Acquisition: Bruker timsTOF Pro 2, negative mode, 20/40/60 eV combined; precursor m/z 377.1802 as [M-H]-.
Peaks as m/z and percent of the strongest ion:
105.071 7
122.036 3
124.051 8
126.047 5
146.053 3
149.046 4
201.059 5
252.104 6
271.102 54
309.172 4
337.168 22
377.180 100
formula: C19H24F2N4O2
fragments: 337.168 C19H21N4O2-, 271.102 C11H13F2N4O2-, 126.047 C5H5FN3-, 124.051 C5H6N3O-, 105.071 C8H9-
smiles: Cc1cccc(CC2(O)CCN(C(=O)Nc3cnn(C)c3C(F)F)CC2)c1
